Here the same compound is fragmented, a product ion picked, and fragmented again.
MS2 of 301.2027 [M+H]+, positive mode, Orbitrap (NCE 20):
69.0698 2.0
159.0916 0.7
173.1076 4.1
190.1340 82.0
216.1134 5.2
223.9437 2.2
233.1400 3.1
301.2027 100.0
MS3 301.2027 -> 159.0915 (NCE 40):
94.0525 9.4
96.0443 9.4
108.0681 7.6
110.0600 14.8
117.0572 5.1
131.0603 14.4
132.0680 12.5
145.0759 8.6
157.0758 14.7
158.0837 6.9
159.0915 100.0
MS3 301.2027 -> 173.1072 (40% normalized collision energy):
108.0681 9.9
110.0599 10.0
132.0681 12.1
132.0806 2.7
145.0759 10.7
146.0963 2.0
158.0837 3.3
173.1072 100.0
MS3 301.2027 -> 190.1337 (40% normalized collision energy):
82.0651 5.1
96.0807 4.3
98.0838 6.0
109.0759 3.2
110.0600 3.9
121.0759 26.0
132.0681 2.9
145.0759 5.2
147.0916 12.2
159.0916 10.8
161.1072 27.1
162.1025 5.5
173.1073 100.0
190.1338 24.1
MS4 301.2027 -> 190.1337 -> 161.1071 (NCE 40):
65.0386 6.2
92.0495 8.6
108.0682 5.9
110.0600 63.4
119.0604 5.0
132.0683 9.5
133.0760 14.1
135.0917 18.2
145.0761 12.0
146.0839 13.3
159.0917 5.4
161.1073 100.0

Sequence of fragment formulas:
C17H25N4O+ -(C7H14N2O)-> C10H11N2+
C17H25N4O+ -(C6H12N2O)-> C11H13N2+
C17H25N4O+ -(C6H9NO)-> C11H16N3+ -(CH3N)-> C10H13N2+
{"formula": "C17H24N4O", "smiles": "CC(NC(=O)N1Cc2cccnc2N2CCCC2C1)C1CC1"}
